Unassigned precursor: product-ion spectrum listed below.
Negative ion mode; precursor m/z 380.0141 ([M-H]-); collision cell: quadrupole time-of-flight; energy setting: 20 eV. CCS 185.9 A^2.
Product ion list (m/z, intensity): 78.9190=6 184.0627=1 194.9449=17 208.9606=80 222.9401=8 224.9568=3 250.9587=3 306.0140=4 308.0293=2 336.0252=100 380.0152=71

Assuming [M-H]-, what neutral mass results? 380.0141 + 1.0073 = 381.0214 Da.
Elemental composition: C16H16BrNO5, +0.5 ppm, RDBE 9.
Can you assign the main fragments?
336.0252 C15H15BrNO3-, loss of carbon dioxide (CO2)
306.0140 C14H13BrNO2-, loss of C2H2O3
222.9401 C9H4BrO2-, loss of C7H11NO3
194.9449 C8H4BrO-, loss of C8H11NO4
78.9190 Br-, loss of C16H15NO5; bromide
Possible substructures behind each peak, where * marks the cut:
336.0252 *CN(C(=O)c1cc2cc(Br)ccc2o1)C1CCOCC1
222.9401 *C(=O)c1cc2cc(Br)ccc2o1
194.9449 *c1cc2cc(Br)ccc2o1
Solution: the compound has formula C16H16BrNO5 and SMILES O=C(O)CN(C(=O)c1cc2cc(Br)ccc2o1)C1CCOCC1.
